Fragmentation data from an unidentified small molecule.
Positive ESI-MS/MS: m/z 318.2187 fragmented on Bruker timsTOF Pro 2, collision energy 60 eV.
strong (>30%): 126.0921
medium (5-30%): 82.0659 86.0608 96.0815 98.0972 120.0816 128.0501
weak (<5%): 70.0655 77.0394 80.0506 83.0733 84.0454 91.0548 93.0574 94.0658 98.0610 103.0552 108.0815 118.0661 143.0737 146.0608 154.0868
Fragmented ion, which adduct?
[M+H]+
What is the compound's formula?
C18H27N3O2
Best-matching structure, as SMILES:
CN(C)CCc1ccc(NC(=O)C2(N3CCOCC3)CC2)cc1
